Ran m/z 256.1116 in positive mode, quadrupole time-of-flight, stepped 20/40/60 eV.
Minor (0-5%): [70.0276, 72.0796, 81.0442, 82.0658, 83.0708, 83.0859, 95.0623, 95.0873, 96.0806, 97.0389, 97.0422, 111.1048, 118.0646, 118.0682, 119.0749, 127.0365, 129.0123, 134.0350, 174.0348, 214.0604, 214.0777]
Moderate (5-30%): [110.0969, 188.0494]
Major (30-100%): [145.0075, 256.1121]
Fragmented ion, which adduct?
[M+H-NH3]+
Candidate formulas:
C11H20N4O2S (+0.6 ppm), C11H17F5N2 (-1.2 ppm), C8H21FN4O3S (-3.6 ppm), C8H18F2N4O4 (+4.6 ppm), C8H22Cl2N6 (+9.5 ppm); 18 CHNOPSFCl formulas within 10 ppm
Formula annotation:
C11H20N4O2S
Annotate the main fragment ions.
188.0494 C6H10N3O2S+, 145.0075 C4H5N2O2S+, 110.0969 C7H12N+
Can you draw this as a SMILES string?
CC1CCCN(S(=O)(=O)c2cnn(C)c2)C1CN
Name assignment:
1-{3-methyl-1-[(1-methyl-1H-pyrazol-4-yl)sulfonyl]piperidin-2-yl}methanamine
